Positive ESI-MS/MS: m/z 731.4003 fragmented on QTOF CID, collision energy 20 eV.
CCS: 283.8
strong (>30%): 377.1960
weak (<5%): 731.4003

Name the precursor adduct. [2M+Na]+. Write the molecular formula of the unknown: C20H26N4O2. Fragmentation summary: 377.1960 C20H26N4NaO2+.
